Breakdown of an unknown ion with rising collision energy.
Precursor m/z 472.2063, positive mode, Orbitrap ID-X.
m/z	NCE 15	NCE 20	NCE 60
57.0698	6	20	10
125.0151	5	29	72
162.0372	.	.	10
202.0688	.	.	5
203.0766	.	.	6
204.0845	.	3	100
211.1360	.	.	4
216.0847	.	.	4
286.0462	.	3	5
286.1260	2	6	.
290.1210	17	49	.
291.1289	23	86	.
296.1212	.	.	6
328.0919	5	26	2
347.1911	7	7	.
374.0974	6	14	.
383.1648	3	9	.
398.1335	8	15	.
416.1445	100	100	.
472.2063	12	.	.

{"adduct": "[M+H]+", "fragments": "416.1445 C23H27ClNO2S+; 398.1335 C23H25ClNOS+; 374.0974 C20H21ClNO2S+; 328.0919 C19H19ClNS+; 291.1289 C16H21NO2S+; 290.1210 C16H20NO2S+; 125.0151 C7H6Cl+; 57.0698 C4H9+", "formula": "C27H34ClNO2S", "class": "Indoles and derivatives / N-alkylindoles", "smiles": "CC(C)c1ccc2c(c1)c(SC(C)(C)C)c(CC(C)(C)C(=O)O)n2Cc1ccc(Cl)cc1"}
